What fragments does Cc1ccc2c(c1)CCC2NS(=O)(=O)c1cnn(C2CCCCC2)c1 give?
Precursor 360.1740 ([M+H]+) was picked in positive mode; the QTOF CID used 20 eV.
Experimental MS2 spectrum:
strong (>30%): 131.086 [C10H11+] 148.018 230.097 360.175 [C19H26N3O2S+]
medium (5-30%): 83.086 [C6H11+] 130.992 [C3H3N2O2S+] 150.014 232.094 278.097 [C13H16N3O2S+]
